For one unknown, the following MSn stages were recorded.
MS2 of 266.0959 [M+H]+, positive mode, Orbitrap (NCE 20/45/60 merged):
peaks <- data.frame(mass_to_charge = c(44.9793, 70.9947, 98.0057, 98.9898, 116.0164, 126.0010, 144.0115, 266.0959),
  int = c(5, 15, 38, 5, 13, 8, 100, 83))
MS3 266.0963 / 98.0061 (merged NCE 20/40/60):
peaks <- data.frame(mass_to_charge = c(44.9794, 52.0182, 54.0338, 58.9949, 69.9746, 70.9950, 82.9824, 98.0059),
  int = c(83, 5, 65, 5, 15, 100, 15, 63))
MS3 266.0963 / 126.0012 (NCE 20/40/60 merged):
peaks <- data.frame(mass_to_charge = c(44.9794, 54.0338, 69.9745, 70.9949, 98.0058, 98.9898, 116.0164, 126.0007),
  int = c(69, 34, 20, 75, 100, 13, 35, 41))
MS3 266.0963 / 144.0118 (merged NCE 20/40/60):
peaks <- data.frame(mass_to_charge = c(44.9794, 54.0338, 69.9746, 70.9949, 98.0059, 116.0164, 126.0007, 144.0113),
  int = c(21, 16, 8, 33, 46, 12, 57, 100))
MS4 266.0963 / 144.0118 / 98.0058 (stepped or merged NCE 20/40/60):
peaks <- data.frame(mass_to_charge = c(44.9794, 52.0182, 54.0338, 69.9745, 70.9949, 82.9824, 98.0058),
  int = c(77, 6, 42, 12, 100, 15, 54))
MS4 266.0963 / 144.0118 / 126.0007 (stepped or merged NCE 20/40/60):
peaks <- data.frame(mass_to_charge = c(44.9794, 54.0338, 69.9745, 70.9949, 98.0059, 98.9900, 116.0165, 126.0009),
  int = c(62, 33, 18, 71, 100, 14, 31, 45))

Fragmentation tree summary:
C12H16N3O2S+, minus C8H12N2O2 gives C4H4NS+
C12H16N3O2S+, minus C7H12N2O gives C5H4NOS+
Give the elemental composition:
C12H15N3O2S
SMILES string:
Cc1cc(C(=O)N2CCC3(CNC(=O)C3)C2)ns1
